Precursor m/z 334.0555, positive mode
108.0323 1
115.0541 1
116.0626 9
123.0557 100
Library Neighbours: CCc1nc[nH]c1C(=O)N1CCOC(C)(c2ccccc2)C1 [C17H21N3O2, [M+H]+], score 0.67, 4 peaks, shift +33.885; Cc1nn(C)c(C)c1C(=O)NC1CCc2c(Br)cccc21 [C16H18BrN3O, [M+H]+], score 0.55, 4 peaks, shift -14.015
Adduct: [M+H]+
Neutral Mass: 333.0477
Formula: C15H16BrN3O
Fragments: 123.0557 C6H7N2O+, 116.0626 C9H8+
Smiles: CCc1cc(C(=O)NC2CC2c2cccc(Br)c2)[nH]n1
Instrument: Bruker timsTOF Pro 2
Collision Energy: 40 eV
Ccs: 166.7
